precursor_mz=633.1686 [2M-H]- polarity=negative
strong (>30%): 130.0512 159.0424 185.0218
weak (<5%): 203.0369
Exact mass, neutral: 317.0875. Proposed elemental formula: C14H14F3NO4. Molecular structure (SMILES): O=C(O)C1COCCN1C(=O)Cc1cccc(C(F)(F)F)c1. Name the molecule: 4-{2-[3-(trifluoromethyl)phenyl]acetyl}morpholine-3-carboxylic acid. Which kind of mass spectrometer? Bruker timsTOF Pro 2. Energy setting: 60 eV. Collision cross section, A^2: 235.8.
